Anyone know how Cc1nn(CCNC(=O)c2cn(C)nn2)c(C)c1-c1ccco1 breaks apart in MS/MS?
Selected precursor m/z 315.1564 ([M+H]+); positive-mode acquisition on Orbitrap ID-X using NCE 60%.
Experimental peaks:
**High [above 30% of base peak]** 82.0289
**Mid [5-30%]** 72.0445 [C3H6NO+]	44.0496 [C2H6N+]	100.0759	189.1032 [C11H13N2O+]	153.0779 [C6H9N4O+]	125.0714	120.0812
**Low [below 5%]** 56.0496 [C3H6N+]	79.0543	133.0527	163.0874 [C9H11N2O+]	55.0180 [C3H3O+]	133.0766 [C8H9N2+]	146.0845 [C9H10N2+]	54.0340 [C3H4N+]
